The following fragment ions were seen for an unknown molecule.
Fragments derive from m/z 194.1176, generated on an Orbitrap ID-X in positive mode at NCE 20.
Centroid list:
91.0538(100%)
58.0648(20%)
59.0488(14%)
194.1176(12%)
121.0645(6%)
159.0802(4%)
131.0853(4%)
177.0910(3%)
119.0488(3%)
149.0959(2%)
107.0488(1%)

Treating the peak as [M+H]+ leaves a neutral of 194.1176 - 1.0073 = 193.1103 Da.
Formula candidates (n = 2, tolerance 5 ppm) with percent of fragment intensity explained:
C11H15NO2 +0.2 ppm, 97%
C6H16ClN5 +4.7 ppm, 13%
Only C11H15NO2 explains m/z 91.0538, assigning it to C7H7+; C6H16ClN5 does not.
Best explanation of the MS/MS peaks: C11H15NO2 (+0.2 ppm, RDBE 5).
With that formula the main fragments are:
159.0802 C11H11O+, loss of H5NO
131.0853 C10H11+, loss of CH5NO2
91.0538 C7H7+, loss of C4H9NO2; benzyl/tropylium
59.0488 C3H7O+, loss of C8H9NO
58.0648 C3H8N+, loss of C8H8O2
Here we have 3-amino-2,2-dimethyl-3-phenylpropanoic acid, C11H15NO2, whose SMILES is CC(C)(C(=O)O)C(N)c1ccccc1.
